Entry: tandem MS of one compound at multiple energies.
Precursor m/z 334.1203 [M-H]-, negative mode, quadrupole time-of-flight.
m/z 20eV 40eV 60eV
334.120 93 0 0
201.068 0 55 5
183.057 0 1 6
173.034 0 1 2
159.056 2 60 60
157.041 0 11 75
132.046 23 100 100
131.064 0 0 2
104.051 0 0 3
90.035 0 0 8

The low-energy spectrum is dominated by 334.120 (C19H16N3O3-), the high-energy spectrum by 132.046 (C8H6NO-).
FRAGMENTS	201.068 C11H9N2O2-, 159.056 C9H7N2O-, 157.041 C9H5N2O-, 132.046 C8H6NO-
FORMULA	C19H17N3O3
SMILES	Cc1ccc2oc(C(=O)Nc3ccc4c(c3)CCCC(=O)N4)cc2n1
